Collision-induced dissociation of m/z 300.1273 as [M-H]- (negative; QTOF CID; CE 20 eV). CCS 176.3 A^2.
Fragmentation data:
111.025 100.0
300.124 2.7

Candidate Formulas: C9H24ClN5O2S (+2.2 ppm), C15H16FN5O (+2.3 ppm), C15H19N5S (-5.1 ppm), C10H23NO9 (-9.0 ppm), C13H26Cl2FNO (-9.9 ppm); 30 CHNOPSFCl formulas within 10 ppm
Formula: C15H16FN5O
Fragments: 111.025 C6H4FO-
Smiles: c1(C)cc(NCC(C)Oc2cccc(F)c2)n2ncnc2n1
